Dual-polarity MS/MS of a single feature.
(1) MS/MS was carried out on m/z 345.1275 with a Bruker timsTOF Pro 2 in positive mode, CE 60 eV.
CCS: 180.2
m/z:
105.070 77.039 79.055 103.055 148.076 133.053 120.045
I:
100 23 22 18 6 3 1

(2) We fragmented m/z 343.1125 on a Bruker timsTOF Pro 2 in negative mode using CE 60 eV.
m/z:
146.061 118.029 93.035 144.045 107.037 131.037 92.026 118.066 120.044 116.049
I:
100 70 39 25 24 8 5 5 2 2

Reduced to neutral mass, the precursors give 344.1202 from 345.1275 as [M+H]+, 344.1198 from 343.1125 as [M-H]-.
What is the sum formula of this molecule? C18H20N2O3S
Which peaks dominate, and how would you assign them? from the [M-H]- precursor, 146.061 C9H8NO-; 144.045 C9H6NO-; 131.037 C8H5NO-; 118.066 C8H8N-; 118.029 C7H4NO-
Can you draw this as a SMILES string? Cc1cccc(CS(=O)(=O)NCC(C)c2nc3ccccc3o2)c1
